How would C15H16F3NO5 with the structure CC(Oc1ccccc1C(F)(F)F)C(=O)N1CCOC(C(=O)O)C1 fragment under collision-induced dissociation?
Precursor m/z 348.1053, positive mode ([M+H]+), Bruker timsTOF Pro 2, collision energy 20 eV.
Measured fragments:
Ion at 112.076, int. 40 (C6H10NO+); Ion at 140.071, int. 46 (C7H10NO2+); Ion at 158.082, int. 58 (C7H12NO3+); Ion at 186.077, int. 48; Ion at 189.053, int. 39 (C9H8F3O+); Ion at 232.098, int. 29; Ion at 260.092, int. 58 (C14H14NO4+); Ion at 282.093, int. 31 (C14H14F2NO3+); Ion at 300.105, int. 999; Ion at 328.100, int. 954 (C15H16F2NO5+); Ion at 348.106, int. 91 (C15H17F3NO5+)
Collision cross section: 168.8
